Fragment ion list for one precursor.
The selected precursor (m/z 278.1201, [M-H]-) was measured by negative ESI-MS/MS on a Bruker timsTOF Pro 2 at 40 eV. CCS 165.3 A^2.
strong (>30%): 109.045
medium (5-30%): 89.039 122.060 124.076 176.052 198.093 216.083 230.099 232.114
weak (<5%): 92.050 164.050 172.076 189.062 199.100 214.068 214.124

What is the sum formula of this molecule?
C15H18FNO3
Which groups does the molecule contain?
carboxylic acid, amide, benzene ring, piperidine, aryl fluoride
What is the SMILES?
Cc1cc(F)cc(C(=O)N2CCCC(C)C2C(=O)O)c1
